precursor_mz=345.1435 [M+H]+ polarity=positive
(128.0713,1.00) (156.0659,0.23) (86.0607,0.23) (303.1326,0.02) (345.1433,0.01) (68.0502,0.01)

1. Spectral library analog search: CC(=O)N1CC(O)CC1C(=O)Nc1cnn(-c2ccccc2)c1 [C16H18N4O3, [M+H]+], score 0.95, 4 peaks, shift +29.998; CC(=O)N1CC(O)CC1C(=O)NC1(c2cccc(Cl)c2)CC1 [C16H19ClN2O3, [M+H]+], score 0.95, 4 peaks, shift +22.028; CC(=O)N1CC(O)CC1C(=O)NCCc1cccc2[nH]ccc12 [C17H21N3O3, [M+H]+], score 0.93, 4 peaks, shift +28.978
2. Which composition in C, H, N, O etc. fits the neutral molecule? C16H19F3N2O3
3. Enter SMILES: CC(=O)N1CC(O)CC1C(=O)NC(c1cccc(C)c1)C(F)(F)F
4. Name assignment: (2R,4R)-1-acetyl-4-hydroxy-N-[2,2,2-trifluoro-1-(3-methylphenyl)ethyl]pyrrolidine-2-carboxamide
5. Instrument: Bruker timsTOF Pro 2
6. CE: 20 eV
